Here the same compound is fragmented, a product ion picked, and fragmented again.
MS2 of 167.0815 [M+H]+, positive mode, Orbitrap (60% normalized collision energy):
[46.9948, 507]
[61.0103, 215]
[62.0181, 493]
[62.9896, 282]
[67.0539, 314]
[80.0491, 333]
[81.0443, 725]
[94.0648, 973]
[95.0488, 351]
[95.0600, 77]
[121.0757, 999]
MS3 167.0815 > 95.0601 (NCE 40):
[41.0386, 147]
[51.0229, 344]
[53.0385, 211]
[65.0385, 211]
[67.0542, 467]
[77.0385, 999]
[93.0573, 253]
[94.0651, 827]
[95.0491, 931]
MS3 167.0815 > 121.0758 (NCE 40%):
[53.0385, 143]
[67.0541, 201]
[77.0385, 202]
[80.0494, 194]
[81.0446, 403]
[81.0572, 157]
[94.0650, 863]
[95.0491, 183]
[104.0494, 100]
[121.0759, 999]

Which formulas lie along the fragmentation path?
C8H11N2O2+ -(C3H4O2)-> C5H7N2+
C8H11N2O2+ -(CH2O2)-> C7H9N2+
Identify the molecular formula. C8H10N2O2
Structure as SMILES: O=C(O)C1CCc2[nH]ncc2C1
What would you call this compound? 4,5,6,7-Tetrahydro-1H-indazole-5-carboxylic acid
